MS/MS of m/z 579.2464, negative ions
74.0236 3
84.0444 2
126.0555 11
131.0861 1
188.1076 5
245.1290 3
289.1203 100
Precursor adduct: [2M-H]-. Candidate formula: C15H18N2O4. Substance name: 2-[(1-methyl-6-oxo-2-phenylpiperidin-3-yl)formamido]acetic acid. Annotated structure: CN1C(=O)CCC(C(=O)NCC(=O)O)C1c1ccccc1. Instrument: Bruker timsTOF Pro 2. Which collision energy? stepped 20/40/60 eV. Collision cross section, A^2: 236.1.
